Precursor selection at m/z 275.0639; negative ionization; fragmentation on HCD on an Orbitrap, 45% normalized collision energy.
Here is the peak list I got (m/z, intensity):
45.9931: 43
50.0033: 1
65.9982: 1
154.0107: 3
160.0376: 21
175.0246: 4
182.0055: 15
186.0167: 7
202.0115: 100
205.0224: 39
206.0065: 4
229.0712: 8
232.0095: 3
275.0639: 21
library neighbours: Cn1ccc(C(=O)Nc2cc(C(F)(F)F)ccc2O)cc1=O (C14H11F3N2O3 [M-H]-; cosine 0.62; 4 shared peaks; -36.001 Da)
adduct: [M-H]-
formula: C11H11F3N2O3
fragments: 229.0712 C11H10F3NO-; 186.0167 C8H3F3NO-; 175.0246 C7H4F3NO-; 160.0376 C7H5F3N-; 45.9931 NO2-
neutral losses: NO2 (a nitro radical) to 229.0712
smiles: CC(C)C(=O)Nc1ccc([N+](=O)[O-])c(C(F)(F)F)c1
name: flutamide
